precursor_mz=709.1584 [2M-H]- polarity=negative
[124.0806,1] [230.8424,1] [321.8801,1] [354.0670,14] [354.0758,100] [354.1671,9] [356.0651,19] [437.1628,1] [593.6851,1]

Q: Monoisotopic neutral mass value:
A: 355.0836
Q: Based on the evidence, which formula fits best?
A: C17H14ClN5O2
Q: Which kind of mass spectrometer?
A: Bruker timsTOF Pro 2
Q: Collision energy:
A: 20 eV
Q: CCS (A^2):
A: 268.4
